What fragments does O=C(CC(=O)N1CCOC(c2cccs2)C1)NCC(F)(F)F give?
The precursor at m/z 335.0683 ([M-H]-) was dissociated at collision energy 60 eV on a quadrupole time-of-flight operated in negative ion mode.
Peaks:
122.022[100] | 82.996[78] | 125.006[30] | 68.998[15] | 93.034[10] | 121.066[3]
Ion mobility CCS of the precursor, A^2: 179.8
